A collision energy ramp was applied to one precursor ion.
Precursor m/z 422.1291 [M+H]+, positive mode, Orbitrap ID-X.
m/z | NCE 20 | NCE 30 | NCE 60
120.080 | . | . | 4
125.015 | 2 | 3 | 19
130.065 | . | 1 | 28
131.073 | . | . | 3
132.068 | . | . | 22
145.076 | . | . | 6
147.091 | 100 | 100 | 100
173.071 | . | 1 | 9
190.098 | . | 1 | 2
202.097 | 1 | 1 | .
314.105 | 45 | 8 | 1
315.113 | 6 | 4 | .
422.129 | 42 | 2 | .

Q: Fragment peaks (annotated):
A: 314.105 C17H17ClN3O+; 147.091 C9H11N2+; 132.068 C8H8N2+; 130.065 C9H8N+; 125.015 C7H6Cl+
Q: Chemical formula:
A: C20H24ClN3O3S
Q: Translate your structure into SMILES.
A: CCCS(=O)(=O)N1CCCc2cc(NC(=O)NCc3ccc(Cl)cc3)ccc21
